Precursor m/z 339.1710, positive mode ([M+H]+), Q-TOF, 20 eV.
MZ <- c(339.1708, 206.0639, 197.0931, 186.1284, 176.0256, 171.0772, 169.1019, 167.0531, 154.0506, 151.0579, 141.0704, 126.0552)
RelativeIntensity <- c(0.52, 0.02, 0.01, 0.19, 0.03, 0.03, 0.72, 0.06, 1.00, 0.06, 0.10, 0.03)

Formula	C20H22N2O3
Smiles	CC(Cc1ccc2ccccc2c1)NC(=O)CCN1C(=O)CCC1=O
